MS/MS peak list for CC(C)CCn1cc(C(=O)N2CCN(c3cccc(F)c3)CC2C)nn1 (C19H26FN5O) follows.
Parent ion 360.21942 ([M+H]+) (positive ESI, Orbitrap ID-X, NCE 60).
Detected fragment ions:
strong (>30%): 41.03844 [C3H5+] 43.05407 [C3H7+] 44.04931 [C2H6N+] 55.01760 [C3H3O+] 68.04915 [C4H6N+] 70.02843 [C3H4NO+] 71.08520 [C5H11+] 80.04916 [C5H6N+] 84.04407 [C4H6NO+] 84.08044 [C5H10N+] 98.05972 [C5H8NO+] 122.03979 [C7H5FN+] 122.05978 122.09618 135.04767 [C8H6FN+] 136.05553 [C8H7FN+] 140.10681 148.05557 [C9H7FN+] 150.07120 [C9H9FN+] 203.10666
